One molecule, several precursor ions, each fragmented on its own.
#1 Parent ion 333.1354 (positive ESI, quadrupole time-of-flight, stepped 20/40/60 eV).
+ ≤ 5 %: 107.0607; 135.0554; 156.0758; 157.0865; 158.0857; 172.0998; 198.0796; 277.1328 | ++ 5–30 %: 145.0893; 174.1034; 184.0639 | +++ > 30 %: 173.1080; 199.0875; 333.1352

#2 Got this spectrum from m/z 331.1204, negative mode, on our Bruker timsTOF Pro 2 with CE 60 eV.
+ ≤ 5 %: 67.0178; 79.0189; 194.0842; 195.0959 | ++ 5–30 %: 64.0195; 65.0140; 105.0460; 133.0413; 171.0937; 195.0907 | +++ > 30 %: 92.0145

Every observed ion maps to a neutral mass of 332.1281 from 333.1354 as [M+H]+, 332.1277 from 331.1204 as [M-H]-.
- Provide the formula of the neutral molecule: C19H16N4O2
- Top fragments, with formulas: from the [M+H]+ precursor, 199.0875 C12H11N2O+; 184.0639 C11H8N2O+; 173.1080 C11H13N2+; 158.0857 C10H10N2+; 135.0554 C7H7N2O+
- Resolved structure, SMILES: Cc1cc(C)c2cc(NC(=O)c3cc(-c4ccco4)[nH]n3)ccc2n1
